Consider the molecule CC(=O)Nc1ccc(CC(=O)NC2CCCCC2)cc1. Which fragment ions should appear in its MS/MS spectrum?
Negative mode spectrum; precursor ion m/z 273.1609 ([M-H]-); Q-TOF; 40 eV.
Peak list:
Intense [>30%]: [231.1501 148.0770 147.0693 132.0454]
Moderate [5-30%]: [273.1612 134.0620 104.0509]
Faint [<5%]: [175.0531 133.0540 119.0617 105.0344]
